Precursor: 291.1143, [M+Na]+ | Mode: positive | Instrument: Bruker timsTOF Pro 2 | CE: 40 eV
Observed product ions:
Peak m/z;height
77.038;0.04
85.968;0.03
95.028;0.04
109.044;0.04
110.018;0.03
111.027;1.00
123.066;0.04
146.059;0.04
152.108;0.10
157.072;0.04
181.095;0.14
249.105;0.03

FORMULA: C13H20N2O2S
SMILES: O=C(N(C)Cc1ccc(C)s1)C(C)(C)NC(C)=O
NAME: 2-acetamido-N,2-dimethyl-N-[(5-methylthiophen-2-yl)methyl]propanamide
